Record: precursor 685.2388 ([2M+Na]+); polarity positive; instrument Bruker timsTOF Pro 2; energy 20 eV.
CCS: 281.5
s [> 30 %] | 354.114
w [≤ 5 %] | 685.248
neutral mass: 331.1245
formula: C16H15F2N5O
fragments: 354.114 C16H15F2N5NaO+
